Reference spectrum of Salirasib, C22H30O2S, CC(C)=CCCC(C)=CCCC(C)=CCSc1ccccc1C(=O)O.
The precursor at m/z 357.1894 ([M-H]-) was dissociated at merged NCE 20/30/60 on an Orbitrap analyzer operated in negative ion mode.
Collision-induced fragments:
big peaks (> 30 %): m/z 109.0113 [C6H5S-] 153.0011 [C7H5O2S-] 357.1879 [C22H29O2S-]
mid-size peaks (5–30 %): m/z 108.0034 [C6H4S-] 151.9933 [C7H4O2S-] 163.0582 [C10H11S-] 313.1985 [C21H29S-]
